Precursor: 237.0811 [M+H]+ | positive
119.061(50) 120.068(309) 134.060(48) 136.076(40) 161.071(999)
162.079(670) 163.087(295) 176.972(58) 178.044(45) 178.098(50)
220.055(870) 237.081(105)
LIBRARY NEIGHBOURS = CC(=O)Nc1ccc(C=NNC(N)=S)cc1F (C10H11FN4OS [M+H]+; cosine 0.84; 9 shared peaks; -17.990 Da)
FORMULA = C10H12N4OS
NAME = Thiacetazone
SMILES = C(=NNC(N)=S)c1ccc(NC(C)=O)cc1
INSTRUMENT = Orbitrap ID-X
COLLISION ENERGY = NCE 20%
